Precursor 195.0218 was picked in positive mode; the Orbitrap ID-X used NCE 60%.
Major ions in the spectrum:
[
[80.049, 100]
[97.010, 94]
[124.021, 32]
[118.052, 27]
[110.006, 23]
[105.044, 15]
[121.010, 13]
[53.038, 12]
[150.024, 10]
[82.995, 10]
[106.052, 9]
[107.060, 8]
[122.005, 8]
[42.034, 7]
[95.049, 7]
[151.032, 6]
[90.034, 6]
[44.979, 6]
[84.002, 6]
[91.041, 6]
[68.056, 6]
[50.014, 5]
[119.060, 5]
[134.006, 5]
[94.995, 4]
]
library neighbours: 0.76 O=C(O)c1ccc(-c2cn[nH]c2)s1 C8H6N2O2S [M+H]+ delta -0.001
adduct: [M+H]+
neutral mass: 194.0150
candidate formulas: C7H8ClFO3 (-0.4 ppm), C6H8FO4P (+0.5 ppm), C8H6N2O2S (-2.4 ppm), C5H4F2N2O4 (+3.1 ppm), C8H3F5 (-5.0 ppm)
formula: C8H6N2O2S
fragments: 151.032 C7H7N2S+; 150.024 C7H6N2S+; 82.995 C4H3S+
neutral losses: CO2 (carbon dioxide) to 151.032
groups: carboxylic acid; thiophene; pyrazole
smiles: O=C(O)c1ccc(-c2ccn[nH]2)s1
